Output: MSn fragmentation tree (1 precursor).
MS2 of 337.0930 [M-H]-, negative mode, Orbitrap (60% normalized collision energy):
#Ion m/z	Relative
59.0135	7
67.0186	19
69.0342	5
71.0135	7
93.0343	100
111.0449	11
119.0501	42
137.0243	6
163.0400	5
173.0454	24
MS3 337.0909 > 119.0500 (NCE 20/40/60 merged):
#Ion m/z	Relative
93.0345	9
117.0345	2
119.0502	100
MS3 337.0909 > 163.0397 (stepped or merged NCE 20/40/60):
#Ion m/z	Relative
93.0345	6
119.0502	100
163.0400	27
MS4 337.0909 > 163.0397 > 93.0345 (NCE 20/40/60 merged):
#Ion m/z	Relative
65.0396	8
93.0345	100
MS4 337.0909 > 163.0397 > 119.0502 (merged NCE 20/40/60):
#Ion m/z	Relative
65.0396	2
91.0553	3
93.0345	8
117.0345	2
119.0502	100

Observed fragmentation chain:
C16H17O8- -(C8H10O7)-> C8H7O-
C16H17O8- -(C7H10O5)-> C9H7O3- -(C3H2O2)-> C6H5O-
C16H17O8- -(C7H10O5)-> C9H7O3- -(CO2)-> C8H7O-
FORMULA: C16H18O8
CLASS: Organooxygen compounds / Alcohols and polyols
NP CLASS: Shikimates and Phenylpropanoids > Phenylpropanoids (C6-C3)
SMILES: O=C(C=Cc1ccc(O)cc1)OC1C(O)CC(O)(C(=O)O)CC1O
NAME: 4-p-Coumaroylquinic acid
